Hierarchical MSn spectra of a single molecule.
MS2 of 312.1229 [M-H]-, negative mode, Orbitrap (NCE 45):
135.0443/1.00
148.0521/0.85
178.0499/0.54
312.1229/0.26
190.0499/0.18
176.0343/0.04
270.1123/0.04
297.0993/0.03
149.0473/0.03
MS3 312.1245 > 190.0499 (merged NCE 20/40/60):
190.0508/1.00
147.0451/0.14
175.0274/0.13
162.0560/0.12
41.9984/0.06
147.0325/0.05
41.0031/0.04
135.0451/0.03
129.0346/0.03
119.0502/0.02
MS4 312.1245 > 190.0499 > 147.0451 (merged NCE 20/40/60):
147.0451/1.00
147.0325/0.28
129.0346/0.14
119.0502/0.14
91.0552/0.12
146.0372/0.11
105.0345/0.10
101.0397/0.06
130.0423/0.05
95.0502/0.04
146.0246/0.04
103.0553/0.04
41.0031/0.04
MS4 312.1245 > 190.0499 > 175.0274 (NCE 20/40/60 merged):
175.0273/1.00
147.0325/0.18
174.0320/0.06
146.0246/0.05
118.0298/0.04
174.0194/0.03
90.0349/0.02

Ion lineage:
C18H18NO4- -(C8H10O)-> C10H8NO3- -(CHNO)-> C9H7O2-
C18H18NO4- -(C8H10O)-> C10H8NO3- -(CH3)-> C9H5NO3-
Q: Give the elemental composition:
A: C18H19NO4
Q: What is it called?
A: N-Caffeoyl O-methyltyramine
Q: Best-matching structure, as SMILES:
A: COc1ccc(CCNC(=O)C=Cc2ccc(O)c(O)c2)cc1
